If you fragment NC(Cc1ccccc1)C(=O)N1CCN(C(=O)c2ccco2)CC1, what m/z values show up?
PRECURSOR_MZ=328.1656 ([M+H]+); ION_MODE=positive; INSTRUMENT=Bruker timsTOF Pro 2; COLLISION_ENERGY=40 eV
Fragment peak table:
strong (>30%): 120.0811
medium (5-30%): 95.0130 103.0545 138.0554 164.0712 181.0979
weak (<5%): 77.0388 93.0699
